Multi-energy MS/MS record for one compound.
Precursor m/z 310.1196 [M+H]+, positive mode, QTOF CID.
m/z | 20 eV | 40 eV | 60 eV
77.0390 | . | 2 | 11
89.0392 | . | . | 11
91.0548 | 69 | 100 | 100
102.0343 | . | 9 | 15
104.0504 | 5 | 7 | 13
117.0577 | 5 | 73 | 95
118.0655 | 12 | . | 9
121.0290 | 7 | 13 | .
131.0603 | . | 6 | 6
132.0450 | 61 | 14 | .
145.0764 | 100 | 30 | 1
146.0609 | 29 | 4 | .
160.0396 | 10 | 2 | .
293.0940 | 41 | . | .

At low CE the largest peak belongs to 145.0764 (C9H9N2+); by high CE, 91.0548 (C7H7+) is largest.
fragments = 293.0940 C17H13N2O3+; 145.0764 C9H9N2+; 132.0450 C8H6NO+; 121.0290 C7H5O2+; 104.0504 C7H6N+; 102.0343 C7H4N+; 91.0548 C7H7+; 89.0392 C7H5+
formula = C17H15N3O3
smiles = NC(=O)c1ccccc1OCc1nc(Cc2ccccc2)no1
name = 2-[(3-benzyl-1,2,4-oxadiazol-5-yl)methoxy]benzamide
